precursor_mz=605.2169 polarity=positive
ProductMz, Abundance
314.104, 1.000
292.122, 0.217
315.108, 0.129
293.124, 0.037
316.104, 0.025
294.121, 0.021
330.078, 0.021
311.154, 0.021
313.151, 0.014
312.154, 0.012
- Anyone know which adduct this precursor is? [2M+Na]+
- Calc. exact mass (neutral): 291.1140
- What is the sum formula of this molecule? C12H21NO5S
- Which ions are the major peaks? 314.104 C12H21NNaO5S+
- Anyone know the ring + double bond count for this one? 3
- Instrument: Bruker timsTOF Pro 2
- Energy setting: 20 eV
- CCS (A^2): 225.0
